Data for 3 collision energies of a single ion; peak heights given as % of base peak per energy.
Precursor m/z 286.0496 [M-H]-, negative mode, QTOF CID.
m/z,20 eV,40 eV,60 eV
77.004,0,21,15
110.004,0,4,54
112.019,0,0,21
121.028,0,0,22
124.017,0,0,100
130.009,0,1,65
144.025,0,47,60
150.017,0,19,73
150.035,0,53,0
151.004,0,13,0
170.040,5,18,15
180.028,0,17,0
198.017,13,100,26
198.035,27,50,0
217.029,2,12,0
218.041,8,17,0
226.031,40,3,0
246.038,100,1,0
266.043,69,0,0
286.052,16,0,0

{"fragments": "266.043 C13H7F3NO2-, 246.038 C13H6F2NO2-, 226.031 C13H5FNO2-, 218.041 C12H6F2NO-, 198.035 C12H5FNO-, 198.017 C9H3F3NO-, 170.040 C11H5FN-, 150.035 C11H4N-", "formula": "C13H9F4NO2", "smiles": "O=C(NC(c1ccc(F)cc1)C(F)(F)F)c1ccco1"}
